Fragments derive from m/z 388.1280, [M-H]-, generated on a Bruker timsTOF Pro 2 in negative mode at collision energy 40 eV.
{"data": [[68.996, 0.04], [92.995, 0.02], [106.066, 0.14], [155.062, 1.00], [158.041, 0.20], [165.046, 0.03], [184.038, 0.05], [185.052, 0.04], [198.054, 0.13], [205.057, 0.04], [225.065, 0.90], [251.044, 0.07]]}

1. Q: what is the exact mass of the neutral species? 389.1351
2. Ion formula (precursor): C20H17F3N3O2-
3. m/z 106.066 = C7H8N-
4. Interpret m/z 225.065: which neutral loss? C9H9NO2
5. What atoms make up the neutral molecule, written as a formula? C20H18F3N3O2
6. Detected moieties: amide, benzene ring, pyrazole, trifluoromethyl
7. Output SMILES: c1(-n2ncc(C(=O)Nc3ccc(OCC)cc3)c2C(F)(F)F)ccccc1C
